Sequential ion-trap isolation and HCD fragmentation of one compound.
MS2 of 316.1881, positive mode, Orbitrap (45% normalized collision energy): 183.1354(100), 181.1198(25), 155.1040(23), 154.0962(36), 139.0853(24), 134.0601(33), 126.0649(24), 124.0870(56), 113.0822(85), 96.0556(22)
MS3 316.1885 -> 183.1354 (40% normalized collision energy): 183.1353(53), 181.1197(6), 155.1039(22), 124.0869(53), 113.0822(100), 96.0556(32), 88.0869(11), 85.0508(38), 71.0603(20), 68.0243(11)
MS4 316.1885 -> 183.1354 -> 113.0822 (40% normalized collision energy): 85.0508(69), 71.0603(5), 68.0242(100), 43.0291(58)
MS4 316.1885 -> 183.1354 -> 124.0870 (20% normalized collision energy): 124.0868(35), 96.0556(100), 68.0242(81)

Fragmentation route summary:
C15H22N7O+ -(C8H7NO)-> C7H15N6+ -(CH5N3)-> C6H10N3+
- Precursor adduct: [M+H]+
- Deduce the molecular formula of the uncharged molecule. C15H21N7O
- Resolved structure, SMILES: CCNc1nc(NCC)nc(NN=Cc2ccc(OC)cc2)n1
